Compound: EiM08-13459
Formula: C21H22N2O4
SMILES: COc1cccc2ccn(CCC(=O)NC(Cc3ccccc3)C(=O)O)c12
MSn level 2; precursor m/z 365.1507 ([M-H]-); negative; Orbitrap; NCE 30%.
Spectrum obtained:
TALL (>30%):
146.0600; 218.0806
MEDIUM (5-30%):
131.0366; 147.0439; 164.0704; 174.0910
SHORT (<5%):
70.0291; 82.0290
